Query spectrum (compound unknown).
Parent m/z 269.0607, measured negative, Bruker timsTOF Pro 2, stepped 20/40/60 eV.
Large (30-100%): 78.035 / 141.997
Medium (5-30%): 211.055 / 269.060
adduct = [M-H]-
formula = C11H14N2O4S
groups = carboxylic acid, sulfonamide, pyridine
smiles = C(C(=O)O)N(CC1CC1)S(=O)(=O)c1cccnc1
